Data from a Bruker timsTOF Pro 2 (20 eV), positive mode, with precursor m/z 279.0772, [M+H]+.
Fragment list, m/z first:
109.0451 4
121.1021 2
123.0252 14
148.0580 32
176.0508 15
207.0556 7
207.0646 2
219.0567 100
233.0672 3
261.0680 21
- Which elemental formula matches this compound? C13H11FN2O4
- Assigned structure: O=C(O)CCNC(=O)c1cc(-c2ccc(F)cc2)on1
